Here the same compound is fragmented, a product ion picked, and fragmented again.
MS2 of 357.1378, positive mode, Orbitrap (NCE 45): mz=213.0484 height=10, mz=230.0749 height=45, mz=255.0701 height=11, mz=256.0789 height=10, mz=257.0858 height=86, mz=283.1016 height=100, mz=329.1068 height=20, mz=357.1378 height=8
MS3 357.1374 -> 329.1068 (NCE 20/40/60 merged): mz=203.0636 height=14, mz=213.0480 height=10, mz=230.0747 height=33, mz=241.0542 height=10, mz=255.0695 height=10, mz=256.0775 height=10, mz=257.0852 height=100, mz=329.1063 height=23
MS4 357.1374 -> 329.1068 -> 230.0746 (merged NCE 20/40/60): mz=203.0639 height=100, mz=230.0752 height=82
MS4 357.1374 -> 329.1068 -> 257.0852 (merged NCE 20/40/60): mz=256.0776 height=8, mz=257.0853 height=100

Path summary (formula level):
C18H21N4O2S+ -(C2H4)-> C16H17N4O2S+ -(C3H4O2)-> C13H13N4S+
{"adduct": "[M+H]+", "formula": "C18H20N4O2S", "smiles": "CCOC(=O)C(C)Sc1ncnc2c1cnn2-c1ccc(C)cc1C"}
